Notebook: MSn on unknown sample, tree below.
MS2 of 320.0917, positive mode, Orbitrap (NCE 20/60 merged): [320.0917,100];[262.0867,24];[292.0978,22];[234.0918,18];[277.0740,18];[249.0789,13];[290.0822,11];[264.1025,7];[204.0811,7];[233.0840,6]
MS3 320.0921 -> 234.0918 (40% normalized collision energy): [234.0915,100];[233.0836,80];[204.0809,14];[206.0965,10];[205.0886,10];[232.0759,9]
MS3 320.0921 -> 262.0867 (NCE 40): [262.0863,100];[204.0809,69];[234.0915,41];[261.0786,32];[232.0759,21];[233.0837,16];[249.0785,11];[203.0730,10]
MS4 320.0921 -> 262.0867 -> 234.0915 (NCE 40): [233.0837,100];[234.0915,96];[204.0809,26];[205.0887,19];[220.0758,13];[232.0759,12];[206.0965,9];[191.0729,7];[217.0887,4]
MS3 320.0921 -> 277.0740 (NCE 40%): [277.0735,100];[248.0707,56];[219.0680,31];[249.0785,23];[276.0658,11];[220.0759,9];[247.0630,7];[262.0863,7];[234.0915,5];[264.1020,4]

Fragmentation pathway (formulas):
C19H14NO4+ -(C3H2O3)-> C16H12NO+
C19H14NO4+ -(C2H2O2)-> C17H12NO2+ -(CO)-> C16H12NO+
C19H14NO4+ -(C2H3O)-> C17H11NO3+
Which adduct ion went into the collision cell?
[M]+
Formula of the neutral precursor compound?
C19H14NO4+
Class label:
Protoberberine alkaloids and derivatives
Which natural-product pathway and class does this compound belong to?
Alkaloids > Tyrosine alkaloids > Protoberberine alkaloids
Inferred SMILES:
c1c2c(cc3c1OCO3)-c1cc3ccc4c(c3c[n+]1CC2)OCO4
Any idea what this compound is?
Coptisine
